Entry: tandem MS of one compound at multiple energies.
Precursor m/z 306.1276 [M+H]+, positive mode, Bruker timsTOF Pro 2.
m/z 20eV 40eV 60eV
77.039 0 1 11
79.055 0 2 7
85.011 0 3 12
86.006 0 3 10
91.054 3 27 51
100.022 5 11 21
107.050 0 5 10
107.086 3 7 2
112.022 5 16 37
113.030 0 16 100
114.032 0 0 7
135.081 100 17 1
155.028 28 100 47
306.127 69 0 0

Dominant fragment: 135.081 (C9H11O+) at low energy, 113.030 (C5H7NS+) at high energy.
{"formula": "C15H19N3O2S", "smiles": "CCOc1ccccc1CNC(=O)NCc1scnc1C"}
